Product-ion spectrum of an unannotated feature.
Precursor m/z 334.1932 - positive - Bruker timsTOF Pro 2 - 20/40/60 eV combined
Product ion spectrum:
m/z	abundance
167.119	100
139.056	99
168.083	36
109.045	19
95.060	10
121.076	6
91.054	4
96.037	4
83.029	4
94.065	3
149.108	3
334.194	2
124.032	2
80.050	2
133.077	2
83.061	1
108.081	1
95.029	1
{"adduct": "[M+H]+", "formula": "C18H24FN3O2", "smiles": "COc1ccc(F)c(CNCC2CCCOC2c2cnn(C)c2)c1"}
